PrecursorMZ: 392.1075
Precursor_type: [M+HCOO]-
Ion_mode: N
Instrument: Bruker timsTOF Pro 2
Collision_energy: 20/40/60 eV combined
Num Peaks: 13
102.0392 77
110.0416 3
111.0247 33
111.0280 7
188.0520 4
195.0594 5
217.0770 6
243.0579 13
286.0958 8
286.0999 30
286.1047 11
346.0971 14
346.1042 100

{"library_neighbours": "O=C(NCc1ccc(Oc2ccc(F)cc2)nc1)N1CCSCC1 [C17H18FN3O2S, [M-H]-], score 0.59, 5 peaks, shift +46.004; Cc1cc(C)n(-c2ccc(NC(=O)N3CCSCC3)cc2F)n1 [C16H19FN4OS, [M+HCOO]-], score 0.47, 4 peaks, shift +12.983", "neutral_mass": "347.1104", "candidate_formulas": "C17H18FN3O2S (-3.1 ppm), C18H22NO2PS (-4.6 ppm), C11H20F3N3O4S (-9.7 ppm); 81 CHNOPSFCl formulas within 10 ppm", "formula": "C17H18FN3O2S", "precursor_ion": "C18H19FN3O4S-", "groups": "urea; thioether; benzene ring; pyridine; aryl fluoride", "smiles": "O=C(NCc1cccnc1Oc1cccc(F)c1)N1CCSCC1"}
